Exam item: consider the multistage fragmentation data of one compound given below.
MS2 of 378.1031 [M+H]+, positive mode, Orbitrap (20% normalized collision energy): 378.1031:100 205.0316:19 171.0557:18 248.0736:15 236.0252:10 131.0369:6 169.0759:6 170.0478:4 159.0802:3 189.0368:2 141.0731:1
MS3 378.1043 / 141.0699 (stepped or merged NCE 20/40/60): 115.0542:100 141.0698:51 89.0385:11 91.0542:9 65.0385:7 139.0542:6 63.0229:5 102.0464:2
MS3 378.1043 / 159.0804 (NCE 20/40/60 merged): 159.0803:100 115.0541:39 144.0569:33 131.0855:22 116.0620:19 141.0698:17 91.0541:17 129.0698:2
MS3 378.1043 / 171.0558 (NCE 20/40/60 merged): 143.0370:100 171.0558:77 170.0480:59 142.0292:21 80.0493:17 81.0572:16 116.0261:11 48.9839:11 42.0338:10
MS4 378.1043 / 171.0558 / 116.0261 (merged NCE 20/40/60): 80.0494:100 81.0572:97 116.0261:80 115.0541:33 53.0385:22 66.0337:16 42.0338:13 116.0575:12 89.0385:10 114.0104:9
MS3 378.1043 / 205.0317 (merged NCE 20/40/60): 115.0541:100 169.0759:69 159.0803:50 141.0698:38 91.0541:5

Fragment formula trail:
C18H21ClN3O2S+, minus C7H12ClN3O2S gives C11H9+
C18H21ClN3O2S+, minus C7H12ClN3 gives C11H9O2S+
Q: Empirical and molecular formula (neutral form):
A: C18H20ClN3O2S
Q: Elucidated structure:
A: Cc1ccc2cc(S(=O)(=O)NCCn3nc(C)c(Cl)c3C)ccc2c1
